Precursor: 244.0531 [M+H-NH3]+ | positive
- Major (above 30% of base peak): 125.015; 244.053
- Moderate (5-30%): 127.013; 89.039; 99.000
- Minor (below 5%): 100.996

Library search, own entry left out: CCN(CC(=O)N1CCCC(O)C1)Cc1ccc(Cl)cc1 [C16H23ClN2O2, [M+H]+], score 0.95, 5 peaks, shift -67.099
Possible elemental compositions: C14H13ClN2O (+2.8 ppm), C12H18ClO2P (-3.5 ppm), C9H13FN4O2S (-7.5 ppm), C15H8N4O (+9.9 ppm); 30 CHNOPSFCl formulas within 10 ppm
Provide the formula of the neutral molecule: C14H13ClN2O
Determine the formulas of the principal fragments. 125.015 C7H6Cl+; 89.039 C7H5+
Do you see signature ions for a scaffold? 125.015 = chlorobenzyl
Predicted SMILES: NC(=O)c1ccc(NCc2ccc(Cl)cc2)cc1
Which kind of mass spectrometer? Bruker timsTOF Pro 2
CE: 20/40/60 eV combined
Collision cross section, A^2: 155.5
